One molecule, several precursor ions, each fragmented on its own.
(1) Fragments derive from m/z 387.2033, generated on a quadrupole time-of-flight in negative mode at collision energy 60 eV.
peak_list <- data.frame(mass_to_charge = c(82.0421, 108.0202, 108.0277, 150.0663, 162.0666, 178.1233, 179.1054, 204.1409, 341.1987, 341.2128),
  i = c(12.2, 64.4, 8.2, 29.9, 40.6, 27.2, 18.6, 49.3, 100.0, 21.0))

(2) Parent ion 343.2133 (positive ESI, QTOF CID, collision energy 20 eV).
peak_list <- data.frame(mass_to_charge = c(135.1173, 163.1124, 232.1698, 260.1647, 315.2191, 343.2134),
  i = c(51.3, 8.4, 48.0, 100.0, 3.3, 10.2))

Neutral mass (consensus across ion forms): 342.2051 from 387.2033 as [M+HCOO]-; 342.2060 from 343.2133 as [M+H]+
1. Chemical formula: C19H26N4O2
2. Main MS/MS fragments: from the [M+HCOO]- precursor, 341.1987 C19H25N4O2-; 204.1409 C13H18NO-; 162.0666 C8H8N3O-; 150.0663 C7H8N3O-; 108.0202 C4H2N3O-
3. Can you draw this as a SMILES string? C12CC3CC(C1)CC(C(=O)N1CCCC1C(=O)Nc1cn[nH]c1)(C2)C3
4. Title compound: 1-(adamantane-1-carbonyl)-N-(1H-pyrazol-4-yl)pyrrolidine-2-carboxamide
